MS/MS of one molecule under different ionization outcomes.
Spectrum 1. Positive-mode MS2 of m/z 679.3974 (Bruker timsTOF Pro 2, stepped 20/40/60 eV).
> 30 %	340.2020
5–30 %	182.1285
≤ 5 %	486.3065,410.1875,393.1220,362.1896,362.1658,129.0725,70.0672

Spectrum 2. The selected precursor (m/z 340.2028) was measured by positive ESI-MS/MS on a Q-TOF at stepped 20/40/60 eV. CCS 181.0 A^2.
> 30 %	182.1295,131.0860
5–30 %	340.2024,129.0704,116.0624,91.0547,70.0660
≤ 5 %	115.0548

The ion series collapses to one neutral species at 339.1951 from 679.3974 as [2M+H]+, 339.1955 from 340.2028 as [M+H]+.
Formula: C20H25N3O2
Fragments: from the [M+H]+ precursor, 182.1295 C9H16N3O+; 131.0860 C10H11+; 116.0624 C9H8+; 91.0547 C7H7+; 70.0660 C4H8N+
Smiles: CC(C)c1nc(C2CCCN2C(=O)C2CCCc3ccccc32)no1
